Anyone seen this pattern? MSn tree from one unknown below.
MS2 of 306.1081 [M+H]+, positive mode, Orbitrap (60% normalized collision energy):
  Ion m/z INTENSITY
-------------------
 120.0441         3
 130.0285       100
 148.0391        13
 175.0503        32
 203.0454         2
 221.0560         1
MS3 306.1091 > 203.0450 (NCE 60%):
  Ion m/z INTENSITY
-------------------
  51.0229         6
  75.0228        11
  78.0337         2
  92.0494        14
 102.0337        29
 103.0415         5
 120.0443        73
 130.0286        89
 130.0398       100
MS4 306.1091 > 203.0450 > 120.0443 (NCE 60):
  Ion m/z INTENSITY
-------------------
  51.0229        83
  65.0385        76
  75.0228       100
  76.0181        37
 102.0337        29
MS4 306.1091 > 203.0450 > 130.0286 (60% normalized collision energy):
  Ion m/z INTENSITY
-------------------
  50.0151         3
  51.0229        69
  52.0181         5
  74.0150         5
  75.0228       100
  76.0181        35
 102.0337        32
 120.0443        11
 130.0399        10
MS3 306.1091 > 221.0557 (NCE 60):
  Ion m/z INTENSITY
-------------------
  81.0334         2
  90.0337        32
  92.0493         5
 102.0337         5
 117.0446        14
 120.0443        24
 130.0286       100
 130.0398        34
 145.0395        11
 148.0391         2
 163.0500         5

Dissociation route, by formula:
C14H16N3O5+ -(C4H9NO2)-> C10H7N2O3+ -(C2H3NO2)-> C8H4NO+
Which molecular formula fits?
C14H15N3O5
Structure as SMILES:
COCCNC(=O)Cn1nc(C(=O)O)c2ccccc2c1=O
